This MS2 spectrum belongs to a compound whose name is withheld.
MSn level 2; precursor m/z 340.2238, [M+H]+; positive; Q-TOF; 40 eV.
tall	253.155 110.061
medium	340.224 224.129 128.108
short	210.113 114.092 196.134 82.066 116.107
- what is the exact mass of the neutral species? 339.2158
- Which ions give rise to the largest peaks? 253.155 C13H21N2O3+; 224.129 C12H18NO3+; 110.061 C6H8NO+
- Predicted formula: C17H29N3O4
- What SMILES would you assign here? O=C1CC(C(=O)N2CCC(CO)CC2)CN1CCN1CCOCC1
